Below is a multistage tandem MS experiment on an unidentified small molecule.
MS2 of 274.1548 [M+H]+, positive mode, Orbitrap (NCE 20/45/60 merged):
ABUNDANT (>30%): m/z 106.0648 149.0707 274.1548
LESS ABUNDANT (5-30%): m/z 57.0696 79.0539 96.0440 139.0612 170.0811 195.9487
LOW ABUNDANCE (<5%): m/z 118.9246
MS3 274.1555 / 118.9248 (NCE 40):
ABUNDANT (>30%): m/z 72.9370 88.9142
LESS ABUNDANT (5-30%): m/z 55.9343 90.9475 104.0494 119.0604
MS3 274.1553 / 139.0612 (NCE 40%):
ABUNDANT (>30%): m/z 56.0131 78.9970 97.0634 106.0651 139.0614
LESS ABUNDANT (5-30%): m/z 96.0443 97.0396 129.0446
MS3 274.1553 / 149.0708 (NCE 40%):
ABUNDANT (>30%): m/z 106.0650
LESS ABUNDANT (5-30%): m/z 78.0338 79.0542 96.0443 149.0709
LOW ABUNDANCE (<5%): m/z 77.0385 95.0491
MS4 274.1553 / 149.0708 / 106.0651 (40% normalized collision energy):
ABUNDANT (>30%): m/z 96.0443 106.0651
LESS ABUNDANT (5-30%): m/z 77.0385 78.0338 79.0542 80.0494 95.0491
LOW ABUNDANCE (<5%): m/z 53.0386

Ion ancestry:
C15H20N3O2+, minus C7H11NO gives C8H9N2O+, minus CHNO gives C7H8N+
1. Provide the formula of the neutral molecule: C15H19N3O2
2. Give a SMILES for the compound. CCc1cccnc1NC(=O)c1cc(C(C)(C)C)on1
